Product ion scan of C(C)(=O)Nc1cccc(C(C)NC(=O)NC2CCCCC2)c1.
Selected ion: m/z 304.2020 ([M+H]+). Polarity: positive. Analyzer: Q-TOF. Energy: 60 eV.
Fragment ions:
77.0390 <16> "C6H5+"
83.0859 <9> "C6H11+"
91.0551 <7> "C7H7+"
92.0500 <3> "C6H6N+"
93.0583 <9> "C6H7N+"
93.0706 <7>
94.0657 <10> "C6H8N+"
103.0550 <32> "C8H7+"
118.0659 <9> "C8H8N+"
119.0736 <8> "C8H9N+"
120.0818 <100> "C8H10N+"
Collision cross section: 173.6
